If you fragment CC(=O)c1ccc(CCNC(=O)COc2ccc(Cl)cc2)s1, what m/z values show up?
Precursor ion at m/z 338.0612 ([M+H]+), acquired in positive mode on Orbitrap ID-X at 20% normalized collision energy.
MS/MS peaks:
111.0261 11%
153.0367 100%
186.0317 17%
296.0518 11%
